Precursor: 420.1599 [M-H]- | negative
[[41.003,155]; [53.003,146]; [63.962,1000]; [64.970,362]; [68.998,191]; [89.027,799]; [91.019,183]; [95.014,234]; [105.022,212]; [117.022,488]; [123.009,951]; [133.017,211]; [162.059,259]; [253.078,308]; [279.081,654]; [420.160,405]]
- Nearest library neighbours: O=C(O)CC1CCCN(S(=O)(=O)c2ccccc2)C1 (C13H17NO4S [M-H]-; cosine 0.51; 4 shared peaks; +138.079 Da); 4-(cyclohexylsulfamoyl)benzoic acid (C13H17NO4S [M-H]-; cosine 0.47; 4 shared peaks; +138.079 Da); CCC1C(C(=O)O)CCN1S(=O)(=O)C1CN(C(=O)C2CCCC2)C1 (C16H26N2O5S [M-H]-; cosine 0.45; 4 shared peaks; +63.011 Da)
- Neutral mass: 421.1671
- Elemental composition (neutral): C20H27N3O5S
- Which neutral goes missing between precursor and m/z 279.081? C7H11NO2
- Tentative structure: CCc1noc(NC(C)=O)c1-c1ccc(OC)c(S(=O)(=O)N2CCC(C)CC2)c1
- Name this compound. N-(3-ETHYL-4-{4-METHOXY-3-[(4-METHYLPIPERIDIN-1-YL)SULFONYL]PHENYL}-1,2-OXAZOL-5-YL)ACETAMIDE
- Instrument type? Orbitrap ID-X, MSn scans merged into one pseudo-MS2
- Collision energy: NCE 20/40/45/60 merged
